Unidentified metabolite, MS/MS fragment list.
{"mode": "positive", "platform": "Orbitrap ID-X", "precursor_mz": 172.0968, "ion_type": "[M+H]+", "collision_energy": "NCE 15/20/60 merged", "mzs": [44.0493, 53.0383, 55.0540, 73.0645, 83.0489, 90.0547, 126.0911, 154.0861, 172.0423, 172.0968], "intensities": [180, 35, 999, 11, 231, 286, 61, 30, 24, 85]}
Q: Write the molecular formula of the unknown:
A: C8H13NO3
Q: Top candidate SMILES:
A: CC(NC(=O)C1CCC1)C(=O)O
